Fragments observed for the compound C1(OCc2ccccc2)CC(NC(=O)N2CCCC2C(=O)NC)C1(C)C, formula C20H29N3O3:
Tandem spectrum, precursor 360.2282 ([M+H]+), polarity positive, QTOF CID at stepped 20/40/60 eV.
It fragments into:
over 30%: m/z 129.103 [C6H13N2O+]
5 to 30%: m/z 70.066 [C4H8N+]; 301.192 [C18H25N2O2+]; 329.187 [C19H25N2O3+]
up to 5%: m/z 91.056 [C7H7+]; 360.229 [C20H30N3O3+]
